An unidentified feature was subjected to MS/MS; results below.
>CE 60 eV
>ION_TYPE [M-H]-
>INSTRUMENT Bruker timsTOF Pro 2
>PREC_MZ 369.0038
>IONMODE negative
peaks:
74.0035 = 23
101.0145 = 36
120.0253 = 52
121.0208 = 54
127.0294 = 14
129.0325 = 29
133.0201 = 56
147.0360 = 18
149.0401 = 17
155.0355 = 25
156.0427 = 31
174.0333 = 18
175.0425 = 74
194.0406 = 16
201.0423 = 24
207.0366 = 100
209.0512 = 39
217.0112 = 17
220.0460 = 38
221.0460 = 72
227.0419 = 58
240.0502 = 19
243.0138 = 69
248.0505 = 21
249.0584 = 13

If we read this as [M-H]-, the neutral should be 369.0038 + 1.0073 = 370.0111 Da.
Elemental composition C14H9ClF2N4O2S (+2.2 ppm, RDBE 11), picked from 181 formulas within 10 ppm.
Top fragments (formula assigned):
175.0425 C8H4FN4-, loss of C6H4ClFO2S
155.0355 C8H3N4-, loss of C6H5ClF2O2S
Interpreted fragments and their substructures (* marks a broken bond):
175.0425 *Nc1cc(-c2nc[nH]n2)ccc1F
155.0355 *Nc1cc(-c2nc[nH]n2)ccc1*
The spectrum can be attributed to 2-chloro-6-fluoro-N-[2-fluoro-5-(1H-1,2,4-triazol-3-yl)phenyl]benzene-1-sulfonamide, C14H9ClF2N4O2S, O=S(=O)(Nc1cc(-c2nc[nH]n2)ccc1F)c1c(F)cccc1Cl.
